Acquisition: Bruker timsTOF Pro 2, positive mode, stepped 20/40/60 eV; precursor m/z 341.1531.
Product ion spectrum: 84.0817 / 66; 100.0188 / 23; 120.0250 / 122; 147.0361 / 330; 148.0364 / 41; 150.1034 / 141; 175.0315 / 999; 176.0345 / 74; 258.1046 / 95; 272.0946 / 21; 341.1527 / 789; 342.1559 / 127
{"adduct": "[M+H]+", "formula": "C17H17FN6O", "smiles": "Cc1nc(C2CCCCN2C(=O)c2cc3nccnc3cc2F)n[nH]1", "name": "6-fluoro-7-[2-(5-methyl-1H-1,2,4-triazol-3-yl)piperidine-1-carbonyl]quinoxaline"}
